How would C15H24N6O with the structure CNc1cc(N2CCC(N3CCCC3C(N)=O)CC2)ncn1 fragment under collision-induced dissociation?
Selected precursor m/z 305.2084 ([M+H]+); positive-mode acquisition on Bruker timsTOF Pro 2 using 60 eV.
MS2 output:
strong (>30%): 137.082 [C6H9N4+]
medium (5-30%): 81.045 [C4H5N2+] 109.064 [C7H9O+] 110.071 [C5H8N3+] 149.083 [C7H9N4+] 163.098 [C8H11N4+] 191.129 [C10H15N4+]
